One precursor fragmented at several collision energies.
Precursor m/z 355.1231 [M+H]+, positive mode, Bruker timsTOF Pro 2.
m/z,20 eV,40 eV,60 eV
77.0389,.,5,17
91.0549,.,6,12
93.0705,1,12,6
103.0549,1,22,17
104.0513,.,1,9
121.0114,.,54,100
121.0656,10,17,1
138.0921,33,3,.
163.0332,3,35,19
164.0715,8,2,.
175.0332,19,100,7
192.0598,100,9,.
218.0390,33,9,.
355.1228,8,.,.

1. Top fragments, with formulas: 218.0390 C10H8N3OS+; 192.0598 C9H10N3S+; 175.0332 C9H7N2S+; 163.0332 C8H7N2S+; 138.0921 C8H12NO+; 121.0656 C8H9O+; 103.0549 C8H7+; 93.0705 C7H9+
2. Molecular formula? C18H18N4O2S
3. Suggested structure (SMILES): O=C(NCc1nnc(-c2ccccc2)s1)N1CCCC1c1ccco1
